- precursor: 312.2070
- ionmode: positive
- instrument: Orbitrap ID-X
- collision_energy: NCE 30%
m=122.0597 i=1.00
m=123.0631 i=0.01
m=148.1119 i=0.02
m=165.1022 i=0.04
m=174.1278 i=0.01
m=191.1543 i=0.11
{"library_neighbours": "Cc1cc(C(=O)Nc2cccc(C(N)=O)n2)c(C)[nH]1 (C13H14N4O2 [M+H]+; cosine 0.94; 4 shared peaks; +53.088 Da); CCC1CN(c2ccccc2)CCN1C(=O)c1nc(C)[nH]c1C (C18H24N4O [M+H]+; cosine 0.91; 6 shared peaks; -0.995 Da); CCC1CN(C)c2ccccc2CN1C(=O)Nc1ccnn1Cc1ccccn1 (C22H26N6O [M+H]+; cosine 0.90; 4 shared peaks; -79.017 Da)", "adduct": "[M+H]+", "formula": "C19H25N3O", "fragments": "191.1543 C12H19N2+, 165.1022 C9H13N2O+, 122.0597 C7H8NO+", "groups": "amide, secondary amine, benzene ring, piperazine", "smiles": "CCc1ccc(C2CN(C(=O)c3cc(C)[nH]c3C)CCN2)cc1"}
